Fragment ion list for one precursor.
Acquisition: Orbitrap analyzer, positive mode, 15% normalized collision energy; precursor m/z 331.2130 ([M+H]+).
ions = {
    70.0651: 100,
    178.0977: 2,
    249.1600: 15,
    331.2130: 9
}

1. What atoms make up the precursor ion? C18H27N4O2+
2. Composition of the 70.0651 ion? C4H8N+
3. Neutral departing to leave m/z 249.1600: C4H6N2
4. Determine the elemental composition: C18H26N4O2
5. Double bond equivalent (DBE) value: 8
6. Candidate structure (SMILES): Cn1cc(C2CCCN2C(=O)NC2C3CCOC3C23CCC3)cn1
